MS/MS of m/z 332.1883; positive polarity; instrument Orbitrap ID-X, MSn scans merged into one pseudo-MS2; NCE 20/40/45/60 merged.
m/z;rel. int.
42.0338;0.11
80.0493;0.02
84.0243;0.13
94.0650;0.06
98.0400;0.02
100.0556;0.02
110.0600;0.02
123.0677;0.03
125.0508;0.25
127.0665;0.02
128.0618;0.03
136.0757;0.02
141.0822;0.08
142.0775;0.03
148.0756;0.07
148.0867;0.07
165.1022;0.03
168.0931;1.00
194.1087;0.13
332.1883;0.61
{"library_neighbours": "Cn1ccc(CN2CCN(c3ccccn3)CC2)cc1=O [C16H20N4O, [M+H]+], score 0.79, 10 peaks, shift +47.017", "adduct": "[M+H]+", "neutral_mass": "331.1808", "candidate_formulas": "C17H22FN5O (+0.6 ppm), C17H30FNS2 (+2.0 ppm), C14H23F2N5O2 (-2.9 ppm); 13 CHNOPSFCl formulas within 5 ppm", "formula": "C17H22FN5O", "smiles": "Cc1nc(C)c(F)c(N2CCN(Cc3ccn(C)c(=O)c3)CC2)n1", "name": "4-{[4-(5-fluoro-2,6-dimethylpyrimidin-4-yl)piperazin-1-yl]methyl}-1-methyl-1,2-dihydropyridin-2-one"}
